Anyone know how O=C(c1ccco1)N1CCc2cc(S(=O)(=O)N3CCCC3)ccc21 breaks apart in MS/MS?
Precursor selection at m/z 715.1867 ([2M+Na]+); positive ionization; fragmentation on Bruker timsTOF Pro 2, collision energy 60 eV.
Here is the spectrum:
S [30-100%]: 173.0353 / 212.0703
M [5-30%]: 95.0145 / 228.0696
CCS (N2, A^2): 254.1
